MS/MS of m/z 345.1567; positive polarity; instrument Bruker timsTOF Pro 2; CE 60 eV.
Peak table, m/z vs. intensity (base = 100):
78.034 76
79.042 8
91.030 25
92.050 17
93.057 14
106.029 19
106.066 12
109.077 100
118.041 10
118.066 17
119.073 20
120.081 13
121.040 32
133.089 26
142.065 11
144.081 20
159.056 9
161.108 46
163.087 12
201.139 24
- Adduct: [M+H]+
- MS2 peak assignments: 161.108 C10H13N2+, 121.040 C6H5N2O+, 109.077 C6H9N2+, 106.029 C6H4NO+, 93.057 C6H7N+, 92.050 C6H6N+, 91.030 C5H3N2+, 78.034 C5H4N+
- Molecular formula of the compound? C17H20N4O4
- What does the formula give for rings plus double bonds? 10
- Top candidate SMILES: CC(C)c1nc(C2(NC(=O)c3cc(C(=O)O)ccn3)CCCC2)no1
